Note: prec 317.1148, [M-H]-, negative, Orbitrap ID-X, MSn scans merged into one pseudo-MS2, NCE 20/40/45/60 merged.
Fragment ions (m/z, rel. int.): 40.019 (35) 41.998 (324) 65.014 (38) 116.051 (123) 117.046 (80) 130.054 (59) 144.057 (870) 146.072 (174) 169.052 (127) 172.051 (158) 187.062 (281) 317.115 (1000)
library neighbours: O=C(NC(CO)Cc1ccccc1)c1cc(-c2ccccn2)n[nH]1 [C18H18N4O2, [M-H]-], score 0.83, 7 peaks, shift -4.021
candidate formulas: C22H16F2 (+0.2 ppm), C11H21F3N2O3S (-1.3 ppm), C17H14N6O (-2.6 ppm), C15H23ClO5 (-4.2 ppm), C11H19ClN6O3 (+4.3 ppm); 30 CHNOPSFCl formulas within 5 ppm
formula: C17H14N6O
fragments: 187.062 C9H7N4O-; 144.057 C8H6N3-; 41.998 CNO-
diagnostic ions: 41.998 = cyanate
rdbe: 14
groups: amide; benzene ring; pyridine; imidazole; pyrazole
smiles: O=C(NCc1nc2ccccc2[nH]1)c1cc(-c2ccncc2)n[nH]1
